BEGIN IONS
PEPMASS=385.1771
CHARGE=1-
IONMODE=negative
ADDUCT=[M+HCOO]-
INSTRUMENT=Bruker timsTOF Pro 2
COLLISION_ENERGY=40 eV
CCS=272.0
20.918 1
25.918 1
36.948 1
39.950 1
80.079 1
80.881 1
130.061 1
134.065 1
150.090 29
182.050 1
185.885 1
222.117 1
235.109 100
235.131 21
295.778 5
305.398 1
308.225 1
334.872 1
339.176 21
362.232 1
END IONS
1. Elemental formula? C20H24N2O3
2. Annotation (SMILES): CC(C)Cc1cc(C(=O)N2CC(O)CC2c2ccccc2)cc(O)n1
